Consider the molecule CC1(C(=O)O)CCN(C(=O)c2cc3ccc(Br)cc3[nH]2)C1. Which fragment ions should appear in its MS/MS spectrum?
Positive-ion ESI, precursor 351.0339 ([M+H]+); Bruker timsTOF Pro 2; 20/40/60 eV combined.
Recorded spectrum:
**big peaks, > 30 %** 221.956 [C9H5BrNO+] 351.034 [C15H16BrN2O3+] 166.949
**mid-size peaks, 5–30 %** 193.961 [C8H5BrN+] 130.086 [C6H12NO2+] 84.081 [C5H10N+] 112.076 [C6H10NO+] 156.066 [C7H10NO3+]
**small peaks, ≤ 5 %** 128.070 [C6H10NO2+] 307.023 143.036 [C9H5NO+] 129.076 112.085
CCS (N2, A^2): 173.8
